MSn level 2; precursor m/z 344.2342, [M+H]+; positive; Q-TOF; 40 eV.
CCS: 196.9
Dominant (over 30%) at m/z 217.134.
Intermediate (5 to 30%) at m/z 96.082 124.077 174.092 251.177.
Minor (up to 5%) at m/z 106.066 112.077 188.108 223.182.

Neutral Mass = 343.2260
Fragments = 217.134 C13H17N2O+, 124.077 C7H10NO+, 96.082 C6H10N+
Formula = C20H29N3O2
Rdbe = 8
Groups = amide; tertiary amine; benzene ring; piperidine
Smiles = O=C(CN1CCC(C(=O)Nc2ccccc2)CC1)NC1CCCCC1
Name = 1-[(cyclohexylcarbamoyl)methyl]-N-phenylpiperidine-4-carboxamide
